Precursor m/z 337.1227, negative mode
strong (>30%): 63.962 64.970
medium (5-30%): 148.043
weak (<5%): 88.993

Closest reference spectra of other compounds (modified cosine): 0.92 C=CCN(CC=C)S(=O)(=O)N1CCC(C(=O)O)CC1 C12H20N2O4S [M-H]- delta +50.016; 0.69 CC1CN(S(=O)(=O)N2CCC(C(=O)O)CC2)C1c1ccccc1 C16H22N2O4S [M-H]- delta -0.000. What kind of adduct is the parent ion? [M-H]-. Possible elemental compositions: C16H22N2O4S (-0.2 ppm), C14H24F2N2OS2 (+0.5 ppm), C9H17ClF2N10 (+1.6 ppm), C19H18F4O (+1.8 ppm); 34 CHNOPSFCl formulas within 5 ppm. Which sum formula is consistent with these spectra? C16H22N2O4S. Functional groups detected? carboxylic acid, sulfonamide, benzene ring, piperidine. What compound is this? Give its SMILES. O=C(O)C1CCCN(S(=O)(=O)N(Cc2ccccc2)C2CC2)C1. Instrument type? Orbitrap ID-X. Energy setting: 60% (normalized).
